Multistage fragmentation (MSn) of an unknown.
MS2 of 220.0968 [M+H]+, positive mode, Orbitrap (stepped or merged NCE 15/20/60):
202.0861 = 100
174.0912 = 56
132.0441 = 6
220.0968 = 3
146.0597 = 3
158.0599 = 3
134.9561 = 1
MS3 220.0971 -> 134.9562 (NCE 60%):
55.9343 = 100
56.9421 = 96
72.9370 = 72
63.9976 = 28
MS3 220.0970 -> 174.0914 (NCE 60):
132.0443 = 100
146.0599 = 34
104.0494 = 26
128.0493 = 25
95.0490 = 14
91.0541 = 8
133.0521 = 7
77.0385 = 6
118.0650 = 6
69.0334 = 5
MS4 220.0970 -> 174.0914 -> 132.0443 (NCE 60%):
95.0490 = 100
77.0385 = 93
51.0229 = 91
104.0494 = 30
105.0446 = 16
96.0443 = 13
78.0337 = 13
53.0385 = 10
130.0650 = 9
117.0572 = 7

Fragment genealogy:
C12H14NO3+ -(CH2O2)-> C11H12NO+ -(C3H6)-> C8H6NO+
Suggest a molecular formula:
C12H13NO3
Canonical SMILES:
C(=O)(O)CCC1Cc2ccccc2NC1=O
What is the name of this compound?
3-(2-oxo-1,2,3,4-tetrahydroquinolin-3-yl)propanoic acid
